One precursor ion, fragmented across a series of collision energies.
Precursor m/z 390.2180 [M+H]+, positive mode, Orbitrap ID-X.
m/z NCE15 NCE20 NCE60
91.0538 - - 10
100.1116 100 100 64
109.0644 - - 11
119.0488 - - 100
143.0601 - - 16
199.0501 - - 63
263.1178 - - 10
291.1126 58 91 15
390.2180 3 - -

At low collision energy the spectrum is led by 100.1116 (C6H14N+); at high energy, 119.0488 (C8H7O+) takes over.
Empirical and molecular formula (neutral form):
C24H27N3O2
What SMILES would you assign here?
Cc1cccc(C(=O)Nc2c(C(=O)N3CCC(C)CC3)[nH]c3ccc(C)cc23)c1
Record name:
3-methyl-N-[5-methyl-2-(4-methylpiperidine-1-carbonyl)-1H-indol-3-yl]benzamide
